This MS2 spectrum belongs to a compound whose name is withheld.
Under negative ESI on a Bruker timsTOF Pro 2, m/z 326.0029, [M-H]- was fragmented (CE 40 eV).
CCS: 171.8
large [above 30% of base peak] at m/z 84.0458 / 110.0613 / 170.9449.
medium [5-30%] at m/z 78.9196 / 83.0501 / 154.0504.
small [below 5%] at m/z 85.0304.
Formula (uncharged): C13H14BrNO4. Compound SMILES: O=C(NCC(Oc1ccc(Br)cc1)C(=O)O)C1CC1.
